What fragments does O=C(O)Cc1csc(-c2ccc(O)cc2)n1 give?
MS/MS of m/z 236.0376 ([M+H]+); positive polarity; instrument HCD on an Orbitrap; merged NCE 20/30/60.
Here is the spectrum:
big peaks: [70.9947	190.0320 [C10H8NOS+]]
mid-size peaks: [44.9791	120.0441	236.0374 [C11H10NO3S+]]
small peaks: [163.0211]
